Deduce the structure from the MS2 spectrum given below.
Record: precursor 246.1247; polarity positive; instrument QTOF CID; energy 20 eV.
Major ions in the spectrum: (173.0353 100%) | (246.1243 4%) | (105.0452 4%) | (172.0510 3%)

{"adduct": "[M+H]+", "neutral_mass": "245.1164", "precursor_ion": "C13H16N3O2+", "formula": "C13H15N3O2", "smiles": "CCC(C)NC(=O)c1cnc2ccccn2c1=O"}
